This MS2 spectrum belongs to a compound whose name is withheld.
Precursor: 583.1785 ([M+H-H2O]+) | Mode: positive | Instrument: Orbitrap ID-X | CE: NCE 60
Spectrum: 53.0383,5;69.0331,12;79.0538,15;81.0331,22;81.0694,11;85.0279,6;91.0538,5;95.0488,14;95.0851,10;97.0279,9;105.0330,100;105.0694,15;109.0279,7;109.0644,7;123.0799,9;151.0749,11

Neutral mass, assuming [M+H-H2O]+: 583.1785 + 17.0033 = 600.1818 Da.
Q: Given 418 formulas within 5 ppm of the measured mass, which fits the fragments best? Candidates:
C34H32O8S 0.0 ppm, 100%
C28H31F3O11 -0.1 ppm, 100%
C30H32O13 -4.2 ppm, 100%
Equal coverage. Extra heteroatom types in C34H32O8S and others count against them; C30H32O13 stands (-4.2 ppm, RDBE 15).
Consistent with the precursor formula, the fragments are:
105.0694 C8H9+, loss of C22H22O12
105.0330 C7H5O+, loss of C23H26O11; benzoyl
95.0488 C6H7O+, loss of C24H24O11
81.0331 C5H5O+, loss of C25H26O11
79.0538 C6H7+, loss of C24H24O12
Suggested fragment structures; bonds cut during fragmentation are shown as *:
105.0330 *C(=O)c1ccccc1
95.0488 *c1ccc(O)cc1
79.0538 *c1ccccc1
Top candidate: Benzoyloxypaeoniflorin, C30H32O13, SMILES CC12CC3(O)OC(O1)C1(COC(=O)c4ccc(O)cc4)C3CC21OC1OC(COC(=O)c2ccccc2)C(O)C(O)C1O
NP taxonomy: Terpenoids; Monoterpenoids
Which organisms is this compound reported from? Paeonia suffruticosa, Paeonia delavayi
